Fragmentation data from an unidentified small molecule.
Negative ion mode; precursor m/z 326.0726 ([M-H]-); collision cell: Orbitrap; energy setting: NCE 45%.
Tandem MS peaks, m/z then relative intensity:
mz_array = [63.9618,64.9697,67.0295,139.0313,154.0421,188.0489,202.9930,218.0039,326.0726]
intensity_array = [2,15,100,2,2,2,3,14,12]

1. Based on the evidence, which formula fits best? C14H18ClN3O2S
2. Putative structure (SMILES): Cc1cc(S(=O)(=O)NCCCn2ccnc2)c(C)cc1Cl
